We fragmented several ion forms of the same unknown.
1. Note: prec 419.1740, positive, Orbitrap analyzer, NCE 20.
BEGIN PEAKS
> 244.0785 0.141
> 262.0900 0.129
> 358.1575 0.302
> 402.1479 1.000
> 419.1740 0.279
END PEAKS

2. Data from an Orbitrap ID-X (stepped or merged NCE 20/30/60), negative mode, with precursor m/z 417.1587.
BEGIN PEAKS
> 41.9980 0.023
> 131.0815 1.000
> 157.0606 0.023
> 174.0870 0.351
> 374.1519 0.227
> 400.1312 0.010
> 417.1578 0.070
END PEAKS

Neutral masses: 418.1667 from 419.1740 as [M+H]+; 418.1660 from 417.1587 as [M-H]-.
Suggest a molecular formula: C20H26N4O4S. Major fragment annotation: from the [M+H]+ precursor, 402.1479 C20H24N3O4S+, 358.1575 C19H24N3O2S+, 244.0785 C14H14NOS+. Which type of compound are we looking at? Amino acids, peptides, and analogues. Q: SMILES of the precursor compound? CC(C)c1ccc(-c2nc(CC(=O)NC(CCCNC(N)=O)C(=O)O)cs2)cc1.
